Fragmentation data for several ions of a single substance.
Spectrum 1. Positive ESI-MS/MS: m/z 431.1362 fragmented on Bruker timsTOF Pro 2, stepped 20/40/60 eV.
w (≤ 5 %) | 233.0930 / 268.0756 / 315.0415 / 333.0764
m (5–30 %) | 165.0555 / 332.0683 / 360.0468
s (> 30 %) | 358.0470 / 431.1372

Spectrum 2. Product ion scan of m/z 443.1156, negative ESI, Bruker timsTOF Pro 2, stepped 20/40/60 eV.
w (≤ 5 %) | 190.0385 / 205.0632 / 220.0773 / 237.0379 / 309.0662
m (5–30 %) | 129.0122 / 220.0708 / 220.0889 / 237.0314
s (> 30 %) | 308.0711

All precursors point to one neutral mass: 408.1470 from 431.1362 as [M+Na]+; 408.1462 from 443.1156 as [M+Cl]-.
- What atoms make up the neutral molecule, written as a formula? C18H24N4O5S
- Peak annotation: from the [M+Cl]- precursor, 308.0711 C13H14N3O4S-; 129.0122 C4H5N2OS-
- Annotation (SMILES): COc1cc(OC)cc(-c2nnc(SC(C)C(=O)NC(=O)NC(C)(C)C)o2)c1
- Assigned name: 3-tert-butyl-1-(2-{[5-(3,5-dimethoxyphenyl)-1,3,4-oxadiazol-2-yl]sulfanyl}propanoyl)urea
